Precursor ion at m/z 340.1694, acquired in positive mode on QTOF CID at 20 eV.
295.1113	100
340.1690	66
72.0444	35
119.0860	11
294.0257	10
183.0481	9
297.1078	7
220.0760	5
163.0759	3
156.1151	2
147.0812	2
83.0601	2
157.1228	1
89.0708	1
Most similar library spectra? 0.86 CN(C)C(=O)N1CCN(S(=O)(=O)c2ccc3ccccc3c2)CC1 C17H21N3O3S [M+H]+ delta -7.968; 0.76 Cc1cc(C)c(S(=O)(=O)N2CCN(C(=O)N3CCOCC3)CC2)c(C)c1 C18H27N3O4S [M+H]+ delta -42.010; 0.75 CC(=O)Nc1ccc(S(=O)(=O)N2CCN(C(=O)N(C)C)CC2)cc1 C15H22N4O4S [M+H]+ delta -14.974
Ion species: [M+H]+
Which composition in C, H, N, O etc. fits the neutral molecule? C16H25N3O3S
Annotate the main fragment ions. 295.1113 C14H19N2O3S+; 183.0481 C9H11O2S+; 119.0860 C9H11+; 72.0444 C3H6NO+
Suggested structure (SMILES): Cc1cc(C)c(S(=O)(=O)N2CCN(C(=O)N(C)C)CC2)c(C)c1
